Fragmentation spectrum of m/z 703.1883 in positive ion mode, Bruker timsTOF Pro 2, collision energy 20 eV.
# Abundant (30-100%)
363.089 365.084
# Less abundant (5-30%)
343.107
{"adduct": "[2M+Na]+", "neutral_mass": "340.0990", "formula": "C16H18ClFN2O3"}
